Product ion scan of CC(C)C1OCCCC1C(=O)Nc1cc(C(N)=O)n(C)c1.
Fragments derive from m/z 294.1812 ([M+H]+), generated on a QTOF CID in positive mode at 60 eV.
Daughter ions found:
strong (>30%): 95.061 [C5H7N2+] 97.077 [C5H9N2+] 123.056 [C6H7N2O+] 138.067 [C6H8N3O+]
medium (5-30%): 77.039 [C6H5+] 79.055 [C6H7+] 80.050 [C5H6N+] 81.071 [C6H9+] 82.053 [C4H6N2+] 91.056 [C7H7+] 93.045 [C5H5N2+] 106.041 [C5H4N3+] 108.032 [C5H4N2O+] 109.103 [C8H13+] 121.039 [C6H5N2O+] 149.035 [C7H5N2O2+]
Collision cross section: 176.4
